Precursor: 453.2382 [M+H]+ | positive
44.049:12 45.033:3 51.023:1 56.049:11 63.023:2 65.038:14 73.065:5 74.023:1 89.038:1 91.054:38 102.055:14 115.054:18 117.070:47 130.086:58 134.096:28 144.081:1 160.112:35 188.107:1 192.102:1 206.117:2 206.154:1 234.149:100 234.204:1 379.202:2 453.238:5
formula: C26H32N2O5
fragments: 234.149 C14H20NO2+; 160.112 C11H14N+; 130.086 C6H12NO2+; 117.070 C9H9+; 91.054 C7H7+
diagnostic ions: 91.054 = benzyl/tropylium
class: Peptidomimetics / Peptoid-peptide hybrids
smiles: CCOC(=O)C(CCc1ccccc1)NC(C)C(=O)N(CC(=O)O)C1Cc2ccccc2C1
name: Delapril
instrument: Orbitrap ID-X, MSn scans merged into one pseudo-MS2
collision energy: NCE 20/30/40/60 merged
